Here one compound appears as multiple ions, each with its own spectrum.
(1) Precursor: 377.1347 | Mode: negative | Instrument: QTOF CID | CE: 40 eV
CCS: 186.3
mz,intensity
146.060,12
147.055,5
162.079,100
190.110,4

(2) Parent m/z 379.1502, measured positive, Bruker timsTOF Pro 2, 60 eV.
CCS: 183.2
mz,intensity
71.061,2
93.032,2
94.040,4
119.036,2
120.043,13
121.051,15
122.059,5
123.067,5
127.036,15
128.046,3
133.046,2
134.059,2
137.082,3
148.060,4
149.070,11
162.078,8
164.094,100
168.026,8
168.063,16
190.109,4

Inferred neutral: 378.1420 from 377.1347 as [M-H]-; 378.1429 from 379.1502 as [M+H]+
Q: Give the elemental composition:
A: C17H17F3N6O
Q: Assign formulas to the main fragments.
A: from the [M+H]+ precursor, 168.026 C8H4F2NO+; 162.078 C7H8N5+; 127.036 C7H5F2+; 121.051 C5H5N4+; 120.043 C7H6NO+
Q: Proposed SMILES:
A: CC(C(=O)Nc1ccccc1C(F)(F)F)n1cnc2c(N(C)C)ncnc21
